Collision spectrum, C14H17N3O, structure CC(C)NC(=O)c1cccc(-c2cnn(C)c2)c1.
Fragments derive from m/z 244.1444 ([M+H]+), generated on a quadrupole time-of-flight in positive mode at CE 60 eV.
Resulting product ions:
# m/z (Th)	Height	Ion
77.039	24	C6H5+
89.039	37	C7H5+
90.046	27
91.055	74
102.046	3
103.054	19
104.050	4	C7H6N+
115.042	17
115.055	22
116.049	36	C8H6N+
117.058	100	C8H7N+
130.066	18	C9H8N+
131.060	4
142.053	15	C9H6N2+
143.060	15	C9H7N2+
144.068	8	C9H8N2+
155.061	4	C10H7N2+
156.068	7	C10H8N2+
157.076	4	C10H9N2+
159.093	4	C10H11N2+
Collision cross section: 162.0
